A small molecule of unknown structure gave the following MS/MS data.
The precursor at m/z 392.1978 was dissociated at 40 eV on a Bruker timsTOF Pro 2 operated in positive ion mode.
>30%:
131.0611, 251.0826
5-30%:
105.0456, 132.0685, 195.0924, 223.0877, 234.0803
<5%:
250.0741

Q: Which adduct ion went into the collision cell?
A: [M+H]+
Q: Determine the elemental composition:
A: C23H25N3O3
Q: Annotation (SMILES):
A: O=C(c1cccc(OCc2cn3ccccc3n2)c1)N(CC1CCOC1)C1CC1
